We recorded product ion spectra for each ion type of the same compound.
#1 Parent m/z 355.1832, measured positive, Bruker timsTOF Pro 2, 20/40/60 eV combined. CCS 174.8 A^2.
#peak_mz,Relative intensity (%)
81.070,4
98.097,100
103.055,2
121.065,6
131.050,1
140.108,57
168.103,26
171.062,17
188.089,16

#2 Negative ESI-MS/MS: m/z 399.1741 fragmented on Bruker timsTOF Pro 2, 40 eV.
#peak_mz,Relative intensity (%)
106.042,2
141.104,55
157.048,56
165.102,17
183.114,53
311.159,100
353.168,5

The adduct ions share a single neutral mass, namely 354.1759 from 355.1832 as [M+H]+; 354.1759 from 399.1741 as [M+HCOO]-.
1. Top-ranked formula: C18H24F2N2O3
2. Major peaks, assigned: from the [M+HCOO]- precursor, 311.159 C16H21F2N2O2-, 183.114 C9H15N2O2-, 165.102 C9H13N2O-, 157.048 C8H7F2O-, 141.104 C7H13N2O-
3. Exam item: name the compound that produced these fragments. N-{2-[4-(difluoromethoxy)phenyl]ethyl}-1-acetamidocyclohexane-1-carboxamide
4. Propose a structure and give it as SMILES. O=C(C)NC1(C(=O)NCCc2ccc(OC(F)F)cc2)CCCCC1
